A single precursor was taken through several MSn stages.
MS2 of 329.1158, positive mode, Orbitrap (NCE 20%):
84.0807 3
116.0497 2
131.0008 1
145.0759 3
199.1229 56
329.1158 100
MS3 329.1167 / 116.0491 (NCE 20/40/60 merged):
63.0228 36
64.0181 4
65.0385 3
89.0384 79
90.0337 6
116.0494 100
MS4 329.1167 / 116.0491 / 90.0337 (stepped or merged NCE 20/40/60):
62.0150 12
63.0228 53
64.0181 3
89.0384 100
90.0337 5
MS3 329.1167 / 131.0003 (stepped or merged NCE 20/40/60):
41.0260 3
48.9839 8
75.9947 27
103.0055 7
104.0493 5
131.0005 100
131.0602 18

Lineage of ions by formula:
C17H18ClN4O+, minus C9H12ClN3O gives C8H6N+, minus C2H2 gives C6H4N+
C17H18ClN4O+, minus C13H14N2 gives C4H4ClN2O+
{"adduct": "[M+H]+", "formula": "C17H17ClN4O", "smiles": "N#Cc1cccc(CN2CCC(Oc3ncc(Cl)cn3)CC2)c1"}
